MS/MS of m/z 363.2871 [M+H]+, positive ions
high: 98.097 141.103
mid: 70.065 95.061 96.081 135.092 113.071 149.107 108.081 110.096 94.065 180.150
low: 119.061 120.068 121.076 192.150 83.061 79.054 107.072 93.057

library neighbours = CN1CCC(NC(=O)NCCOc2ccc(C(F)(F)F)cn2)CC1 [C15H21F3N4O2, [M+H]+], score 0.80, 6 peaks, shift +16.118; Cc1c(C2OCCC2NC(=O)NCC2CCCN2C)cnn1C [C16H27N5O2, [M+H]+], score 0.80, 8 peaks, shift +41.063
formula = C19H34N6O
fragments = 141.103 C7H13N2O+; 98.097 C6H12N+; 70.065 C4H8N+
rdbe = 6
groups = tertiary amine; urea; piperidine; pyrazole
smiles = CN1CCC(NC(=O)N(C)CC2CCCN(C)C2c2cnn(C)c2)CC1
instrument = Bruker timsTOF Pro 2
collision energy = 60 eV
ccs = 195.3
